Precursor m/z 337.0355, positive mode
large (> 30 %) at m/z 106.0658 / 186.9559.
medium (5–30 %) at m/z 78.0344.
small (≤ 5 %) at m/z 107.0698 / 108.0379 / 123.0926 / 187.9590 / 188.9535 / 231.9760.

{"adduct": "[M+H]+", "formula": "C15H14BrFN2O", "fragments": "186.9559 C7H5BrF+; 78.0344 C5H4N+", "smiles": "CC(NC(=O)Cc1ccc(F)cc1Br)c1ccccn1", "instrument": "Bruker timsTOF Pro 2", "collision_energy": "40 eV", "ccs": "164.5"}
